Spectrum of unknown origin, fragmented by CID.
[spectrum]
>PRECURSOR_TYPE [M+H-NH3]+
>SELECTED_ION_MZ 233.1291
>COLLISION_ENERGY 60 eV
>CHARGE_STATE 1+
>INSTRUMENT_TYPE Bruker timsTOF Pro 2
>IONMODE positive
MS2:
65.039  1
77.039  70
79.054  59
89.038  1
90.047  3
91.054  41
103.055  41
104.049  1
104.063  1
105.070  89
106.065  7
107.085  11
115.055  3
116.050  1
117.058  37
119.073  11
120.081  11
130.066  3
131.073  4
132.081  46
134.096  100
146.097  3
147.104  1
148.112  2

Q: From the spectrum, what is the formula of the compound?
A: C13H19N3O2
Q: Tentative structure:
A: CCN(CC(=O)NC(N)=O)c1ccc(C)cc1C
Q: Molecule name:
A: {2-[(2,4-dimethylphenyl)(ethyl)amino]acetyl}urea
